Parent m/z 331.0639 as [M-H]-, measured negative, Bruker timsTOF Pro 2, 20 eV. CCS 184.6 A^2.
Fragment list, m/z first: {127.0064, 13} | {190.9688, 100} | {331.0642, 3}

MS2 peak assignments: 190.9688 C5H4ClN2O2S-; 127.0064 C5H4ClN2-
Annotate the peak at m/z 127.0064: C5H4ClN2-
Candidate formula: C12H17ClN4O3S
What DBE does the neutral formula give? 6
Which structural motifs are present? lactam; sulfonamide; pyridine; aryl chloride
Molecular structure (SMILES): CC(C)N1CCC(NS(=O)(=O)c2cc(Cl)cnc2N)C1=O
